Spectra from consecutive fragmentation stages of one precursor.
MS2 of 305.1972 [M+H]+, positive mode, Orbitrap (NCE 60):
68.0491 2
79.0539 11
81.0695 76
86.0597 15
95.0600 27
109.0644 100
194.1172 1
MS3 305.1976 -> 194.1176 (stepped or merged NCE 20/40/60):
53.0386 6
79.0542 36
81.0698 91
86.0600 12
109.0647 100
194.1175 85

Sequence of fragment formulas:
C16H25N4O2+ -(C5H9N3)-> C11H16NO2+
{"formula": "C16H24N4O2", "smiles": "Cn1cnc(CNC(=O)C2CCCCC2N2CCCC2=O)c1", "name": "rac-(1R,2S)-N-[(1-methyl-1H-imidazol-4-yl)methyl]-2-(2-oxopyrrolidin-1-yl)cyclohexane-1-carboxamide"}
